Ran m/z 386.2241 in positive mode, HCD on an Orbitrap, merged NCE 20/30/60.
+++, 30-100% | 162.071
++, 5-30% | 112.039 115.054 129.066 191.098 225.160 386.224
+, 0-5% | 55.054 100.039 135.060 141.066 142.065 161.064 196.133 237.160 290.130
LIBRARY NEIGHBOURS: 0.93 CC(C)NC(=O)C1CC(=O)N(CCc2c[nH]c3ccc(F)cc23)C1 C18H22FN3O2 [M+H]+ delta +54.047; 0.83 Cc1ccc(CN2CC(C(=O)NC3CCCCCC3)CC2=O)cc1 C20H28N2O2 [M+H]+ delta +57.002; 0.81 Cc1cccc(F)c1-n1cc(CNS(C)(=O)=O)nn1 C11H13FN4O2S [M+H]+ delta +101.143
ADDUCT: [M+H]+
FORMULA: C22H28FN3O2
RDBE: 10
CLASS: Indoles and derivatives / Indoles
SMILES: O=C(NC1CCCCCC1)C1CC(=O)N(CCc2c[nH]c3ccc(F)cc23)C1
